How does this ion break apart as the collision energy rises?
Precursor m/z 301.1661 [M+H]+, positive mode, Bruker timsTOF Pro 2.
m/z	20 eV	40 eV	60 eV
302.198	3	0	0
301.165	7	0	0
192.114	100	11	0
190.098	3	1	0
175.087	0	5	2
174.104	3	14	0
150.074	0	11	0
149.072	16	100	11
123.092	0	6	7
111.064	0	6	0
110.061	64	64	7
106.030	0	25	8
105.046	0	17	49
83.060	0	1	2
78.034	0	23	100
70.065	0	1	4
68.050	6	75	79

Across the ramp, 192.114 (C10H14N3O+) is the base peak at the low end and 78.034 (C5H4N+) at the high end.
- What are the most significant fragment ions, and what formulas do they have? 192.114 C10H14N3O+; 174.104 C10H12N3+; 149.072 C8H9N2O+; 110.061 C6H8NO+; 106.030 C6H4NO+; 105.046 C6H5N2+; 78.034 C5H4N+; 68.050 C4H6N+
- Formula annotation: C16H20N4O2
- Identify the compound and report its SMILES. Cc1noc(C)c1CN1CCN(C(=O)c2ccccn2)CC1
